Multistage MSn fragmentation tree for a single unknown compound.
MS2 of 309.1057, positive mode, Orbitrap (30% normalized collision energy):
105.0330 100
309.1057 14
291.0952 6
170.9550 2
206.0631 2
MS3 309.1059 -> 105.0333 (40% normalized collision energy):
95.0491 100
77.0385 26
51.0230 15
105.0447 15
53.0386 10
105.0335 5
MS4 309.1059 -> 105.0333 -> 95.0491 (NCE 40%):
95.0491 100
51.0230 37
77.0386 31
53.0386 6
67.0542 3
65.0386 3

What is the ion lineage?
C18H17N2OS+ -(C11H12N2S)-> C7H5O+
1. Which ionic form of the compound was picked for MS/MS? [M+H]+
2. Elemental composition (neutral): C18H16N2OS
3. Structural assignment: c1ccc(C(=O)Nc2nc(-c3ccc(C)cc3C)cs2)cc1
4. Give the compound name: INH1
